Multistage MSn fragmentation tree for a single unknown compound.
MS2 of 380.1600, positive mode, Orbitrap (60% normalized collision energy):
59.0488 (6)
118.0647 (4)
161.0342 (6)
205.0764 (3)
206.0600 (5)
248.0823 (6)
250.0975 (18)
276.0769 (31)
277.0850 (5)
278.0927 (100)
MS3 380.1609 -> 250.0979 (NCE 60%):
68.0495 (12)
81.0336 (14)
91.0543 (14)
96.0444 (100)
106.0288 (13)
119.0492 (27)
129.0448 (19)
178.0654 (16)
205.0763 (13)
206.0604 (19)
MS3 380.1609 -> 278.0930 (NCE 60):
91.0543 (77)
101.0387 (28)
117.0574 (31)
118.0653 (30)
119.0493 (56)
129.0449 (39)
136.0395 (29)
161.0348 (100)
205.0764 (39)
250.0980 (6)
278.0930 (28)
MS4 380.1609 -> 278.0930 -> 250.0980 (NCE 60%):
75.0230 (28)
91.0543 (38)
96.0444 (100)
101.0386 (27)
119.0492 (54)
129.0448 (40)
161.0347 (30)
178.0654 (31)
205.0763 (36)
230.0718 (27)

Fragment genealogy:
C21H22N3O4+ -(C6H10O3)-> C15H12N3O+
C21H22N3O4+ -(C5H10O2)-> C16H12N3O2+ -(CO)-> C15H12N3O+
- What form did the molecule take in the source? [M+H]+
- So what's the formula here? C21H21N3O4
- Which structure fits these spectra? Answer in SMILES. C#Cc1cccc(Nc2ncnc3cc(OCCOC)c(OCCO)cc23)c1
